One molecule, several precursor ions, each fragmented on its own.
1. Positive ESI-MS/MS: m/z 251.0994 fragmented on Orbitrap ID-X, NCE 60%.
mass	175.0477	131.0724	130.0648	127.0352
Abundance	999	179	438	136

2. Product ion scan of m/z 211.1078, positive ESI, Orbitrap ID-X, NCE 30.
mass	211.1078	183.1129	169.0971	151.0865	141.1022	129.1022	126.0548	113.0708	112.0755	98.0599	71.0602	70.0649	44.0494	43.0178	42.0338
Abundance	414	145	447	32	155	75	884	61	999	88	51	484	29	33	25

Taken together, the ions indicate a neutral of 228.1102 from 251.0994 as [M+Na]+; 228.1111 from 211.1078 as [M+H-H2O]+.
1. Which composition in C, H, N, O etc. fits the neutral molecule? C10H16N2O4
2. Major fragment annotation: from the [M+Na]+ precursor, 175.0477 C7H8N2NaO2+
3. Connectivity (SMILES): CC(=O)N1CCN(C(=O)CCC(=O)O)CC1
